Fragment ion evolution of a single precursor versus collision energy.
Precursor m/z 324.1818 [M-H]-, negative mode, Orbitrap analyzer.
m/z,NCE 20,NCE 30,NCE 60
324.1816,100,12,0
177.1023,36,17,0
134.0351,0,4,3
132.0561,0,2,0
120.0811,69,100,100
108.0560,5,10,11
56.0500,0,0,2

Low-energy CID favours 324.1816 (C18H22N5O-), whereas high-energy CID favours 120.0811 (C8H10N-).
formula	C18H23N5O
smiles	Cc1cc(C)cc(NC(=O)N(C)C2CN(c3ccc(C)nn3)C2)c1
